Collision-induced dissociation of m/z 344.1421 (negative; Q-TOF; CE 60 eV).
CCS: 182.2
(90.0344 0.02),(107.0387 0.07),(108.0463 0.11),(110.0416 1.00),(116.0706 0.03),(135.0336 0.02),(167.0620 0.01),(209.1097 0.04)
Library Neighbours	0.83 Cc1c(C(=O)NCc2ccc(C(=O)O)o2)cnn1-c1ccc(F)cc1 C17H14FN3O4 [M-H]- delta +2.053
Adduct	[M-H]-
Neutral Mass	345.1489
Formula	C18H20FN3O3
Fragments	209.1097 C11H14FN2O-, 110.0416 C6H5FN-
Smiles	Cc1ccc(C(=O)N(CC(=O)Nc2ccc(F)cc2)C(C)C)c(=O)[nH]1
Name	N-(4-fluorophenyl)-2-[1-(6-methyl-2-oxo-1,2-dihydropyridin-3-yl)-N-(propan-2-yl)formamido]acetamide
